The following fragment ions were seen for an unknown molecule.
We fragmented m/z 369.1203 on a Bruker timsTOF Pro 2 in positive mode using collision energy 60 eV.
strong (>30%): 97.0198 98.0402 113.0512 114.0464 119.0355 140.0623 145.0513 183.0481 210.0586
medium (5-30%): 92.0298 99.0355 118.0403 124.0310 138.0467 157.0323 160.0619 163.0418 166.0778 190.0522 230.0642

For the [M+H]+ case the neutral comes to 369.1203 - 1.0073 = 368.1130 Da.
Within 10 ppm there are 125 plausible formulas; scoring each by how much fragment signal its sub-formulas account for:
C11H13F5N8O -0.6 ppm, 96%
C14H23F2N2O3PS -1.3 ppm, 100%
C21H15F3N2O -1.7 ppm, 100%
C17H22FN2O2PS +1.8 ppm, 96%
C14H12F4N8 +2.5 ppm, 100%
Tie-break: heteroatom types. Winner C14H12F4N8 (+2.5 ppm, RDBE 11); runner-up C21H15F3N2O needs more element kinds.
Annotated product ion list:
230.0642 C8H7F3N5+, loss of C6H6FN3
210.0586 C8H6F2N5+, loss of C6H7F2N3
145.0513 C7H5N4+, loss of C7H8F4N4
140.0623 C6H7FN3+, loss of C8H6F3N5
119.0355 C5H3N4+, loss of C9H10F4N4
114.0464 C4H5FN3+, loss of C10H8F3N5
97.0198 C4H2FN2+, loss of C10H11F3N6
Substructure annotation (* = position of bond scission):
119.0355 *c1nc(*)c2nc[nH]c2n1
114.0464 *N(*)c1ncc(F)cn1
97.0198 *c1ncc(F)cn1
Compound: c1(N2CCN(c3ncc(F)cn3)CC2)nc(C(F)(F)F)nc2[nH]cnc12; Formula: C14H12F4N8
Alternative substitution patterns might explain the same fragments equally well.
